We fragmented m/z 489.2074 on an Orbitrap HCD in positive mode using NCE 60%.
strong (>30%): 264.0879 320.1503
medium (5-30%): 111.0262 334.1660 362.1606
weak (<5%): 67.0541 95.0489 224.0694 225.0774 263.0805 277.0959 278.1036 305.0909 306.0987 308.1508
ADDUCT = [M+H]+
FORMULA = C26H28N6O2S
SMILES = CCCCOc1ccc(-c2cc3c4nnc(CCC(=O)NCCc5cccs5)n4ccn3n2)cc1
